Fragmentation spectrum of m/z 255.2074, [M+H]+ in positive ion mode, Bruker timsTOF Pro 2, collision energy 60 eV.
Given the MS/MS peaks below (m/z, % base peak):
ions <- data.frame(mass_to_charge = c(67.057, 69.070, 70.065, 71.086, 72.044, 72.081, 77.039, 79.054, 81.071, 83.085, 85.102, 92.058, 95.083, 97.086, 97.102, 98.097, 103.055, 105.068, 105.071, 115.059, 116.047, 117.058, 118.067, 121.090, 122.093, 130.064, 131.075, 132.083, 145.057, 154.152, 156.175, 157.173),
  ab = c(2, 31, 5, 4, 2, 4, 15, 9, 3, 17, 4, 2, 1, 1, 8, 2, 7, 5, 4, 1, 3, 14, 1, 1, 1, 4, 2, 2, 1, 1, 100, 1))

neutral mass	254.1994
formula	C14H26N2O2
fragments	156.175 C10H22N+; 97.102 C7H13+; 85.102 C6H13+; 83.085 C6H11+; 72.081 C4H10N+; 71.086 C5H11+; 70.065 C4H8N+; 69.070 C5H9+
smiles	CCC1(CC)CCCN(C(=O)CNC(C)=O)CC1
